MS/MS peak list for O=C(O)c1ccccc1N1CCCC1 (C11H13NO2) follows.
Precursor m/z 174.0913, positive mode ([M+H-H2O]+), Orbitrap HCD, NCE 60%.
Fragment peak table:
medium (5-30%) at m/z 51.0227 96.0440 129.0695 145.0644.
tall (30-100%) at m/z 78.0335 95.0488 128.0616 154.0647.
